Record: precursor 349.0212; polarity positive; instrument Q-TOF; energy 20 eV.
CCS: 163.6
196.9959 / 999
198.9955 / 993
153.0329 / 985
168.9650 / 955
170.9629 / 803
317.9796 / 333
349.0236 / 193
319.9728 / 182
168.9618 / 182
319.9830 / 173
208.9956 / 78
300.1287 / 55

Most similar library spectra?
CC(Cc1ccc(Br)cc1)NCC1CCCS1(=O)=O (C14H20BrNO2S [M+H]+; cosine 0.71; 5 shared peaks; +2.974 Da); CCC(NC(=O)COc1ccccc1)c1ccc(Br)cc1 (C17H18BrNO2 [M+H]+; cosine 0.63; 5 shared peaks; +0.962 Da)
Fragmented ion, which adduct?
[M+H]+
Chemical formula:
C12H17BrN2O3S
What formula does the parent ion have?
C12H18BrN2O3S+
Fragment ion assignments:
196.9959 C9H10Br+, 168.9650 C7H6Br+, 153.0329 C3H9N2O3S+
Proposed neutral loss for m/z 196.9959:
C3H8N2O3S
Rings/DBs:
5
State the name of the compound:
N-[1-(2-bromophenyl)propan-2-yl]-2-(methylsulfamoyl)acetamide
Write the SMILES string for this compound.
CNS(=O)(=O)CC(=O)NC(C)Cc1ccccc1Br
